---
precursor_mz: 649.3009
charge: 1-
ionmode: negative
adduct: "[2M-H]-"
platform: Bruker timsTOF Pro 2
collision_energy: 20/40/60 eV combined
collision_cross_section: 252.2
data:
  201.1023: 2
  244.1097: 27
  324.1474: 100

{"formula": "C17H19N5O2", "smiles": "O=C(NCc1cc[nH]n1)c1ccc2c(c1)[nH]c(=O)n2C1CCCC1"}
